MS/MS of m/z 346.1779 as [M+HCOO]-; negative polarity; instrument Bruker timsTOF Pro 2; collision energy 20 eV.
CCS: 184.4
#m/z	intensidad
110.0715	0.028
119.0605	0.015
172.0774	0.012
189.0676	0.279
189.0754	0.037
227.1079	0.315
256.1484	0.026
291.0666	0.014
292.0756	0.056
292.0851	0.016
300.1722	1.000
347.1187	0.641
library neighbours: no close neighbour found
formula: C17H23N3O2
fragments: 300.1722 C17H22N3O2-, 189.0676 C10H9N2O2-
neutral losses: CH2O2 (formic acid from the adduct) to 300.1722
smiles: C=CC1CCN(C(=O)NCc2cccc(NC(C)=O)c2)CC1
name: N-[(3-acetamidophenyl)methyl]-4-ethenylpiperidine-1-carboxamide
